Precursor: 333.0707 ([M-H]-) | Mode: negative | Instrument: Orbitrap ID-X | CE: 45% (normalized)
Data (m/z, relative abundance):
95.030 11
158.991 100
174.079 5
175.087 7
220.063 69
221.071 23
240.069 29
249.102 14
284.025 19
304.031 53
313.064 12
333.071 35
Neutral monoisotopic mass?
334.0787
Best-matching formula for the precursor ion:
C16H14FN2O3S-
What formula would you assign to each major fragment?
313.064 C16H13N2O3S-, 304.031 C14H9FN2O3S-, 284.025 C14H8N2O3S-, 175.087 C10H11N2O-, 174.079 C10H10N2O-, 95.030 C6H4F-
Deduce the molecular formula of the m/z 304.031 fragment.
C14H9FN2O3S-
Mass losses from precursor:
FH (hydrogen fluoride) to 313.064
Assigned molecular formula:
C16H15FN2O3S
Total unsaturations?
10
What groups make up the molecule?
lactam, aniline nitrogen, sulfonamide, benzene ring, aryl fluoride
What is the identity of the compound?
N-(1-ethyl-2-oxo-2,3-dihydro-1H-indol-5-yl)-2-fluorobenzene-1-sulfonamide
Please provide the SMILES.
CCN1C(=O)Cc2cc(NS(=O)(=O)c3ccccc3F)ccc21
